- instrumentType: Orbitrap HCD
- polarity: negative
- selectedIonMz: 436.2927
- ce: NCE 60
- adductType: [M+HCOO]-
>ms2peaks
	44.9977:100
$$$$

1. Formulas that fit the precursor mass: C21H37N5O2 (-0.6 ppm), C16H38ClN9 (+1.6 ppm), C18H38FN5O3 (-3.5 ppm); 6 CHNOPSFCl formulas within 5 ppm
2. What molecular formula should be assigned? C21H37N5O2
3. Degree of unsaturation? 6
4. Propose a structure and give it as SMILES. CCC1(CC)CCC(NC(=O)NCC2OCCN(C)C2c2cnn(C)c2)CC1
